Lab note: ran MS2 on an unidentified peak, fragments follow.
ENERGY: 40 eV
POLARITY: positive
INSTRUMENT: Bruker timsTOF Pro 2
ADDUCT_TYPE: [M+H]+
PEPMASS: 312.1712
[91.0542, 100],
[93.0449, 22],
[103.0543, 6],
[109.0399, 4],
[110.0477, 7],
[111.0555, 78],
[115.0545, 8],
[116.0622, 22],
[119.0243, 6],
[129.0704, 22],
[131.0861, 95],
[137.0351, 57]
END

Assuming [M+H]+, subtracting the adduct gives 312.1712 - 1.0073 = 311.1639 Da for the neutral.
Entry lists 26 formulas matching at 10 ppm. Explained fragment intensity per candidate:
C18H21N3O2 +1.8 ppm, 100%
C15H22FN3O3 -1.9 ppm, 100%
C11H18FN9O +6.7 ppm, 87%
C15H25N3O2S -9.1 ppm, 100%
Rather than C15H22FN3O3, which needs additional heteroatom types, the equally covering C18H21N3O2 is selected (+1.8 ppm, RDBE 10).
What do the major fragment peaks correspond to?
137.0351 C6H5N2O2+, loss of C12H17N
131.0861 C10H11+, loss of C8H11N3O2
111.0555 C5H7N2O+, loss of C13H15NO
93.0449 C5H5N2+, loss of C13H17NO2
91.0542 C7H7+, loss of C11H15N3O2; benzyl/tropylium
Parts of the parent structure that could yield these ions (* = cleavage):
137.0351 *Oc1ncccc1NC(*)=O
131.0861 *C(c1ccccc1)C1CC1
111.0555 *NC(=O)NC(*)C1CC1
93.0449 *Nc1cccnc1*
Note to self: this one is N(C(=O)NC(c1ccccc1)C1CC1)c1cccnc1OCC, C18H21N3O2.
